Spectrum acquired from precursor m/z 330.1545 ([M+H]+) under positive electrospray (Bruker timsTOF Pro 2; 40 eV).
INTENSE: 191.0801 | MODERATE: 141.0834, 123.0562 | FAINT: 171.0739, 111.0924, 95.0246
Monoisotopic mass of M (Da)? 329.1463
Main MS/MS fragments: 191.0801 C8H10F3N2+, 123.0562 C6H7N2O+
Formula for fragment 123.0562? C6H7N2O+
Assigned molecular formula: C14H18F3N5O
Sum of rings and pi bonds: 7
Inferred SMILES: CCn1ccc(C(=O)NC(c2c(C)nn(C)c2C)C(F)(F)F)n1
